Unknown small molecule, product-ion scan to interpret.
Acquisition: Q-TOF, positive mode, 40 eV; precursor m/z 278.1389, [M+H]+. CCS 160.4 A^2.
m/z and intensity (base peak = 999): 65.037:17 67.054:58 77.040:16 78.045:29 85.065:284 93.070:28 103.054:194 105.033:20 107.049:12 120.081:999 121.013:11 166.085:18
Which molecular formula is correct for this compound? C15H19NO4
Compound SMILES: O=C(NC(Cc1ccccc1)C(=O)O)C1CCOCC1
